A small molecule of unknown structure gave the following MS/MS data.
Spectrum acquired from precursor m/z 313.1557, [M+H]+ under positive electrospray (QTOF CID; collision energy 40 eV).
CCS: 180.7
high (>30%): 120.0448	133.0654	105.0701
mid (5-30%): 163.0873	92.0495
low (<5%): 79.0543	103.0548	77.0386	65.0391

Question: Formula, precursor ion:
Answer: C18H21N2O3+
Question: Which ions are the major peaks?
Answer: 133.0654 C9H9O+; 120.0448 C7H6NO+; 105.0701 C8H9+
Question: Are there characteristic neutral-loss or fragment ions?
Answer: 77.0386 = phenyl
Question: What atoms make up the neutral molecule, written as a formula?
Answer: C18H20N2O3
Question: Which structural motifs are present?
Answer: amide, alcohol, benzene ring
Question: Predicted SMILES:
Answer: Cc1ccc(C)c(C(=O)Nc2ccc(C(=O)NCCO)cc2)c1
